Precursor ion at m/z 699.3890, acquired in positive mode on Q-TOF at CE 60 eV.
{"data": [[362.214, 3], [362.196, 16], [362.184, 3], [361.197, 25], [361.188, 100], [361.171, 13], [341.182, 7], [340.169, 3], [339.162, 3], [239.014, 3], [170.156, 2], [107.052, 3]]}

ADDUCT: [2M+Na]+
FORMULA: C21H26N2O2
FRAGMENTS: 361.188 C21H26N2NaO2+
RDBE: 10
SMILES: c1(CNC(=O)C2CCCc3cccnc32)ccc(OCC(C)C)cc1
